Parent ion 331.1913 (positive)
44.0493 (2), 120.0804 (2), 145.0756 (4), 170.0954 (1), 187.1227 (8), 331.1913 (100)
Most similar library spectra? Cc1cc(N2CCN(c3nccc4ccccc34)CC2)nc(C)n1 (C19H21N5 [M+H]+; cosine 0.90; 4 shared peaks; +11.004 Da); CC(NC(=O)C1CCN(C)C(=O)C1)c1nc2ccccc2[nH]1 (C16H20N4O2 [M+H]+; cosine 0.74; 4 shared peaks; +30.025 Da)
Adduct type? [M+H]+
Possible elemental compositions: C21H22N4 (-1.3 ppm), C11H28FN4O4P (+2.4 ppm), C8H27ClN10S (+3.3 ppm), C18H28F2OS (+3.4 ppm), C18H23FN4O (-4.7 ppm); 17 CHNOPSFCl formulas within 5 ppm
Write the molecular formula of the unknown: C21H22N4
Top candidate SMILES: Cc1nc2ccccc2nc1N1CC2CN(c3ccccc3)CC2C1
Which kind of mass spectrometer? Orbitrap ID-X
Energy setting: NCE 20%
